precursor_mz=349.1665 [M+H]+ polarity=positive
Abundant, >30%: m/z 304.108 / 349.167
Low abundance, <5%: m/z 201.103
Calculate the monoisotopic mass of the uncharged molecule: 348.1586. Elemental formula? C20H20N4O2. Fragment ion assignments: 304.108 C18H14N3O2+. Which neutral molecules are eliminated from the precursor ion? C2H7N (dimethylamine or ethylamine) to 304.108. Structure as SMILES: c1cnc(C(=O)Nc2cc(C(N)=O)ccc2CN(C)C)c2ccccc12. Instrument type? Bruker timsTOF Pro 2. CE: 20 eV. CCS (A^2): 188.0.
